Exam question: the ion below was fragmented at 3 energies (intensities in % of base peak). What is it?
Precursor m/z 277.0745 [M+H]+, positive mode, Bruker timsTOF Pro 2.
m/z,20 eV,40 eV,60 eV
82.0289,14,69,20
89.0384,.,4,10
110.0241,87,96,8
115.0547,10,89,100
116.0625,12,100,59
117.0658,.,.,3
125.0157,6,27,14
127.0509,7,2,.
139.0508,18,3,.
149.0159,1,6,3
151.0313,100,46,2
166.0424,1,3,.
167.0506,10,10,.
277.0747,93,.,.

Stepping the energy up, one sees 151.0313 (C9H8Cl+) lose its lead to 115.0547 (C9H7+).
Q: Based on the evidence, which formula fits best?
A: C14H13ClN2O2
Q: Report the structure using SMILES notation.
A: Cc1cc(C(=O)NC2CC2c2cccc(Cl)c2)on1
Q: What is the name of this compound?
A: N-[2-(3-chlorophenyl)cyclopropyl]-3-methyl-1,2-oxazole-5-carboxamide
